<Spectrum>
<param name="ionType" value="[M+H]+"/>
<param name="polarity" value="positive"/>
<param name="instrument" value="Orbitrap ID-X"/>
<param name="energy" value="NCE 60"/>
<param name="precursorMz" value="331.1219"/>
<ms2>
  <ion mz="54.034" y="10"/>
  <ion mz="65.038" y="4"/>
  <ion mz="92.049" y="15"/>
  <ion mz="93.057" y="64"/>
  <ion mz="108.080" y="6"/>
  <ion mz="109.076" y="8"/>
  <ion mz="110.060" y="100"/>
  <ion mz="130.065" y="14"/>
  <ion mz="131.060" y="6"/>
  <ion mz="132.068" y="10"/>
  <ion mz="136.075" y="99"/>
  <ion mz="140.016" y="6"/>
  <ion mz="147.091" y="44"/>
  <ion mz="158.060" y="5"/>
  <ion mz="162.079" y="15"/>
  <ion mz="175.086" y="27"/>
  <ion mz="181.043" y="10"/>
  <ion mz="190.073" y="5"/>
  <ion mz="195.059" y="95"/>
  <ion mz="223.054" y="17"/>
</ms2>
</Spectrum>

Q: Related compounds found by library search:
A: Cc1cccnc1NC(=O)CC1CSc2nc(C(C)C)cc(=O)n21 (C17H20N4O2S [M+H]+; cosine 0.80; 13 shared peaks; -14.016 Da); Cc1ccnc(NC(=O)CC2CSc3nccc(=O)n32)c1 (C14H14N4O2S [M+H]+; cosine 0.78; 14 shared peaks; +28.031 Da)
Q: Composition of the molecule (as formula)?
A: C16H18N4O2S
Q: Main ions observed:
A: 195.059 C9H11N2OS+; 147.091 C9H11N2+; 93.057 C6H7N+
Q: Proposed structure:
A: c12nc(C)c(C)c(=O)n1C(CC(=O)NCc1ccccn1)CS2
